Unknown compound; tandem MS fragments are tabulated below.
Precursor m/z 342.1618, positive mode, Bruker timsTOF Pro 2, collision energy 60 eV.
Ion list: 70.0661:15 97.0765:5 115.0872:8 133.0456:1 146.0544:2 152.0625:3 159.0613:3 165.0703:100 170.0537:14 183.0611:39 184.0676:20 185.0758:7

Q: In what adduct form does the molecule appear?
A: [M+H]+
Q: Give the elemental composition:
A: C19H20FN3O2
Q: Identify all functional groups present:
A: lactam, urea, benzene ring, aryl fluoride
Q: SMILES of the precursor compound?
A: O=C(NC1CCCNC1=O)NC(c1ccccc1)c1cccc(F)c1
